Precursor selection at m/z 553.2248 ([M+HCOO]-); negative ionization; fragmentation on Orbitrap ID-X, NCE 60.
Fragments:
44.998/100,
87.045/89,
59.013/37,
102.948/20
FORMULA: C27H34F2O7
CLASS: Lipids and lipid-like molecules > Steroids and steroid derivatives > Pregnane steroids
GROUPS: ester; ketone; alcohol; steroid-type tetracycle
SMILES: CCCC(=O)OC1(C(=O)COC(C)=O)CCC2C3CC(F)C4=CC(=O)C=CC4(C)C3(F)C(O)CC21C
NAME: difluprednate
